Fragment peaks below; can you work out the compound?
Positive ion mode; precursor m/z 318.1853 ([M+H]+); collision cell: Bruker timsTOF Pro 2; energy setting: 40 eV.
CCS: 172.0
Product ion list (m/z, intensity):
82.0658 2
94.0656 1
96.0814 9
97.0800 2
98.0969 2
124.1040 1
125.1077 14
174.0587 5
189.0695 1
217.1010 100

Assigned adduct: [M+H]+. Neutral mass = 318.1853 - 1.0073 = 317.1780 Da.
Accurate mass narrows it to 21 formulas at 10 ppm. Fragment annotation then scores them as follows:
C22H23NO +0.2 ppm, 84%
C12H21F2N7O +1.4 ppm, 97%
C14H27N3O3S +2.2 ppm, 97%
C15H20FN7 +5.0 ppm, 97%
Same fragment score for C14H27N3O3S and C15H20FN7; reported formula C14H27N3O3S (error +2.2 ppm, RDBE 3).
What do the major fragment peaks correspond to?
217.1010 C9H17N2O2S+, loss of C5H11NO
174.0587 C7H12NO2S+, loss of C7H16N2O
125.1077 C7H13N2+, loss of C7H15NO3S
96.0814 C6H10N+, loss of C8H18N2O3S
Fragmentation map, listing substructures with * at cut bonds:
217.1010 *C(C)N1CCC(N2CCCS2(=O)=O)C1
174.0587 *CCC(C*)N1CCCS1(=O)=O
96.0814 *C1CCN(C(*)C)C1
Formula C14H27N3O3S - structure CCN(CC)C(=O)C(C)N1CCC(N2CCCS2(=O)=O)C1.
